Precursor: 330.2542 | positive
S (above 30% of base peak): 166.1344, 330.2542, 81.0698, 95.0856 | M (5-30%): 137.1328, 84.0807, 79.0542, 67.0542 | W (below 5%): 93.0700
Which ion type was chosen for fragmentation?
[M+H]+
Formulas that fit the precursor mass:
C20H31N3O (+0.6 ppm), C17H32FN3O2 (-2.8 ppm), C15H31F4N3 (+4.6 ppm), C19H36ClNO (-4.9 ppm), C17H35N3OS (-9.6 ppm); 8 CHNOPSFCl formulas within 10 ppm
Deduce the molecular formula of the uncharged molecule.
C20H31N3O
What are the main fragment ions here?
166.1344 C9H16N3+; 95.0856 C7H11+; 81.0698 C6H9+
Structure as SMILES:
Cn1nccc1C1CCN(C(=O)C2CCC3CCCCC3C2)CC1
Instrument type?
Bruker timsTOF Pro 2
CE:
stepped 20/40/60 eV
Collision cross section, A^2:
190.6
